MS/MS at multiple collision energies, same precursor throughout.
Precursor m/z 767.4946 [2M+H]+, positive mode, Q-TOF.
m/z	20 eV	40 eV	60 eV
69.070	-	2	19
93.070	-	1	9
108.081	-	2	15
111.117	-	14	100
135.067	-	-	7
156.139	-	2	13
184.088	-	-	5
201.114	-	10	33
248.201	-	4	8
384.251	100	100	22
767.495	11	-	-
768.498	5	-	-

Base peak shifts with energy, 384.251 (C20H30N7O+) first, then 111.117 (C8H15+) at the top of the ramp.
What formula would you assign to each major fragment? 384.251 C20H30N7O+; 156.139 C9H18NO+; 111.117 C8H15+; 108.081 C7H10N+; 69.070 C5H9+. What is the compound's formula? C20H29N7O. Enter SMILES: CC1(C(=O)NC2CC3(C2)CC(Nc2ccc4nnnn4n2)C3)CCCCCC1.
